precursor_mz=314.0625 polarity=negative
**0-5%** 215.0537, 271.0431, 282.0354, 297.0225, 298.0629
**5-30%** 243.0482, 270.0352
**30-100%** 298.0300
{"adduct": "[M-H]-", "neutral_mass": "315.0707", "candidate_formulas": "C20H10FNO2 (+0.7 ppm), C7H18ClN7OS2 (-1.6 ppm), C17H11F2NO3 (-2.9 ppm), C15H11ClFN5 (+3.4 ppm), C23H9NO (+4.3 ppm); 30 CHNOPSFCl formulas within 5 ppm", "formula": "C17H11F2NO3", "precursor_ion": "C17H10F2NO3-", "groups": "ketone, methoxy, benzene ring, pyridine, aryl fluoride", "smiles": "COc1ccc(C(=O)c2c[nH]c3cc(F)c(F)cc3c2=O)cc1", "name": "6,7-difluoro-3-(4-methoxybenzoyl)-1,4-dihydroquinolin-4-one", "instrument": "Orbitrap ID-X", "collision_energy": "NCE 60%"}
